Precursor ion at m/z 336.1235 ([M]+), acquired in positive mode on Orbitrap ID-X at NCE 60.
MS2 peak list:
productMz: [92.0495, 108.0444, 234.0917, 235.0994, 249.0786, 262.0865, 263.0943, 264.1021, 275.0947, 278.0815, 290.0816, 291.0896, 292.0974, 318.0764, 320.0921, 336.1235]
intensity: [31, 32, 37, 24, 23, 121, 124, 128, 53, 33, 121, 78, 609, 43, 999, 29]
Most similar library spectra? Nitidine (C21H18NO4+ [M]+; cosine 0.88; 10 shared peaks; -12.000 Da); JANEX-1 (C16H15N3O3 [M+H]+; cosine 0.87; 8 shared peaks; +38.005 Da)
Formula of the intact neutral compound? C20H18NO4+
Annotate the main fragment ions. 320.0921 C19H14NO4+, 292.0974 C18H14NO3+, 290.0816 C18H12NO3+, 264.1021 C17H14NO2+, 263.0943 C17H13NO2+
To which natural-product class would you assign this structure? Alkaloids; Tyrosine alkaloids
Propose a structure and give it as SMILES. COc1cc2c(cc1OC)-c1cc3ccc4c(c3c[n+]1CC2)OCO4
Assigned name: Epiberberine
Commonly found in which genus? Coptis
